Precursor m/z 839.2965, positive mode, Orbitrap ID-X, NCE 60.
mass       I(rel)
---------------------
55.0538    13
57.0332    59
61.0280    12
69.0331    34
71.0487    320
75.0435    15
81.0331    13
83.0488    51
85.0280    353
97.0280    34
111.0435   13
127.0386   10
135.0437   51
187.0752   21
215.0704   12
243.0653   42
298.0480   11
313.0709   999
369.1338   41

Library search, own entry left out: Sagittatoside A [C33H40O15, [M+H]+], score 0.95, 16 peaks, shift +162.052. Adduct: [M+H]+. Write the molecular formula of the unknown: C39H50O20. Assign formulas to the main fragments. 85.0280 C4H5O2+, 71.0487 C4H7O+, 57.0332 C3H5O+. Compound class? Flavonoid glycosides. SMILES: CC(C)=CCc1c(OC2OC(CO)C(O)C(O)C2O)cc(O)c2c(=O)c(OC3OC(C)C(O)C(O)C3OC3OC(CO)C(O)C(O)C3O)c(-c3ccc(OC)cc3)oc12. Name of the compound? Epimedin A. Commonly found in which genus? Epimedium.
